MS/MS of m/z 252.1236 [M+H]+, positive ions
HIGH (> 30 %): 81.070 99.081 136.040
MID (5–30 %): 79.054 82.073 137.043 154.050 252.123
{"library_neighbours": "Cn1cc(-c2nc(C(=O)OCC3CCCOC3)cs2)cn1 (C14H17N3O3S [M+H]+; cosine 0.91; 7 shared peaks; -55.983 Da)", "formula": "C13H17NO4", "precursor_ion": "C13H18NO4+", "smiles": "Cc1ccc(C(=O)OCCC2CCCO2)c(=O)[nH]1", "instrument": "Bruker timsTOF Pro 2", "collision_energy": "20 eV", "ccs": "153.4"}
